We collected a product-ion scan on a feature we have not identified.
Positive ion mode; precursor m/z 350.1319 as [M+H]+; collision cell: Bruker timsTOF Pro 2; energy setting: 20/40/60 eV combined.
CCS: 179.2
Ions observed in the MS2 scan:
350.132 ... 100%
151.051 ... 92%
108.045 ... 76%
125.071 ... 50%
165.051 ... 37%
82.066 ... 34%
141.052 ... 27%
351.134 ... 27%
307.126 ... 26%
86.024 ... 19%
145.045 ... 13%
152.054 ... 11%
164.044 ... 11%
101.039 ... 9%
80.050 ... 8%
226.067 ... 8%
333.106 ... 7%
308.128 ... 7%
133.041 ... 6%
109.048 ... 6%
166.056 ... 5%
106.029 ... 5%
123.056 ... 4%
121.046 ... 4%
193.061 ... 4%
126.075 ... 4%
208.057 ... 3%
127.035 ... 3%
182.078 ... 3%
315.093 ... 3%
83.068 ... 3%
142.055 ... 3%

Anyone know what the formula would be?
C17H17F2N3O3
Which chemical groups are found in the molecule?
amide; alcohol; benzene ring; pyrrolidine; aryl fluoride
Give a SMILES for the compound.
Cn1cc(C(N)=O)cc1C(=O)N1CC(O)CC1c1ccc(F)c(F)c1
